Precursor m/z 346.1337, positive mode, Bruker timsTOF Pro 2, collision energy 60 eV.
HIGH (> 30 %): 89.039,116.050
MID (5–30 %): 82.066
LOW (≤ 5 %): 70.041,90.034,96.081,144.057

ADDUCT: [M+H]+
CANDIDATE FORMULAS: C24H15N3 (-0.5 ppm), C16H19N5O2S (+1.4 ppm), C13H20FN5O3S (-1.9 ppm), C13H20F5N3S (-9.8 ppm); 66 CHNOPSFCl formulas within 10 ppm
FORMULA: C16H19N5O2S
FRAGMENTS: 116.050 C8H6N+; 96.081 C6H10N+; 89.039 C7H5+; 82.066 C5H8N+
SMILES: Cc1ccc(C#N)cc1S(=O)(=O)N1CCCC(Cn2cncn2)C1
NAME: 4-methyl-3-({3-[(1H-1,2,4-triazol-1-yl)methyl]piperidin-1-yl}sulfonyl)benzonitrile
